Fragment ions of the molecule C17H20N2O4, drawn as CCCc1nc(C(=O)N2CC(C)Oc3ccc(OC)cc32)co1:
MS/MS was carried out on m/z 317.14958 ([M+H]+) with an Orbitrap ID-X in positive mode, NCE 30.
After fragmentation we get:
m/z 156.06547;100%, 179.09430;7% = C10H13NO2+, 206.08139;5% = C11H12NO3+, 317.14999;4% = C17H21N2O4+, 110.06004;3% = C6H8NO+, 55.05420;2%.
